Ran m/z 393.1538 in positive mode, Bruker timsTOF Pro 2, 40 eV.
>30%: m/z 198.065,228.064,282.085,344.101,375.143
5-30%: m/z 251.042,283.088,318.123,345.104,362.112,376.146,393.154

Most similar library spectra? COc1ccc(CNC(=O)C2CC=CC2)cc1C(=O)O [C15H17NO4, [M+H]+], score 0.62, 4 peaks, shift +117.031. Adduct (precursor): [M+Na]+. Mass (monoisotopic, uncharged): 370.1641. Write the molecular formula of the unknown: C19H22N4O4. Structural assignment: o1cccc1C(=O)N1CCCCC1C(=O)Nc1cccc(NC(=O)NC)c1.
